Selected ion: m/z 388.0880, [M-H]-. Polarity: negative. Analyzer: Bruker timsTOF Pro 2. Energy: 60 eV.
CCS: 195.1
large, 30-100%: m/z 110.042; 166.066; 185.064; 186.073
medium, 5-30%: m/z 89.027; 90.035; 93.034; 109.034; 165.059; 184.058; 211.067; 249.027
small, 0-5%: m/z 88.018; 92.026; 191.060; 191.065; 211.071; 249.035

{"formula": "C17H16FN5O3S", "groups": "amide, aniline nitrogen, sulfonamide, benzene ring, aryl fluoride", "smiles": "Cn1ncnc1CNC(=O)c1ccc(S(=O)(=O)Nc2ccccc2F)cc1"}
